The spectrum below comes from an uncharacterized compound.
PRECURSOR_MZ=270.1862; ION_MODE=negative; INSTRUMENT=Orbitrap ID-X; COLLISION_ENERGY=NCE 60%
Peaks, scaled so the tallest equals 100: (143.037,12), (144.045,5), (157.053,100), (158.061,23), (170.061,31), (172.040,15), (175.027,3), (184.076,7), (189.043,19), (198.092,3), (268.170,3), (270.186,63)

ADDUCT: [M-H]-
FORMULA: C18H25NO
SMILES: CCCCCCCCCc1cc(=O)c2ccccc2[nH]1
NAME: 2-Nonylquinolin-4(1h)-One
MAIN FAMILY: Rutaceae
